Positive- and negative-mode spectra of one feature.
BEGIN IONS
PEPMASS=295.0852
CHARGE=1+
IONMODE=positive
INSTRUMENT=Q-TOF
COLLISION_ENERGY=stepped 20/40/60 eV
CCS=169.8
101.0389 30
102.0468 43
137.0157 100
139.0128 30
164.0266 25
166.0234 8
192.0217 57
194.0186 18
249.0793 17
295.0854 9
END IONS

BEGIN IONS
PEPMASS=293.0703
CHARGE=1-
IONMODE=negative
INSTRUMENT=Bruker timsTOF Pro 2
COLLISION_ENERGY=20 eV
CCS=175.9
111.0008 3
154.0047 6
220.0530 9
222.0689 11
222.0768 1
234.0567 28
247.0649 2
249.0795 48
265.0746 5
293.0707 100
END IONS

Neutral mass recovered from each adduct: 294.0779 from 295.0852 as [M+H]+; 294.0776 from 293.0703 as [M-H]-.
- Deduce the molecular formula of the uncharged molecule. C14H15ClN2O3
- Give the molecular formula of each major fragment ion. from the [M-H]- precursor, 265.0746 C13H14ClN2O2-, 249.0795 C13H14ClN2O-, 234.0567 C12H11ClN2O-, 220.0530 C12H11ClNO-, 111.0008 C6H4Cl-
- Compound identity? 2-({[2-(3-chlorophenyl)-1,3-oxazol-4-yl]methyl}(methyl)amino)propanoic acid
- 2D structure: CC(C(=O)O)N(C)Cc1coc(-c2cccc(Cl)c2)n1
